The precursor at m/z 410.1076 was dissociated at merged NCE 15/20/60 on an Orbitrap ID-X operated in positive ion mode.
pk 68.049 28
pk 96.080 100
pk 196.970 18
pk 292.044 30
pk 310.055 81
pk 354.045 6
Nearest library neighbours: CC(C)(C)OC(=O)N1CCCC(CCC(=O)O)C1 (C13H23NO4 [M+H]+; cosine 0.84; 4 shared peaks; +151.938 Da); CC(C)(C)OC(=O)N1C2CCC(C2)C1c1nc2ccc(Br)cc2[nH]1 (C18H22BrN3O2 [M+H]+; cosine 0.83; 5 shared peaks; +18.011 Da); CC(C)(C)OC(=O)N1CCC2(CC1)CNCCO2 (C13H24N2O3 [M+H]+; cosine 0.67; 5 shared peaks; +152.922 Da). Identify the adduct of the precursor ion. [M+H]+. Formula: C18H24BrN3O3. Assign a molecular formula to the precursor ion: C18H25BrN3O3+. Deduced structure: CC(C)(C)OC(=O)N1C2CCC(C2)C1C(=O)Nc1ccc(Br)cc1N.
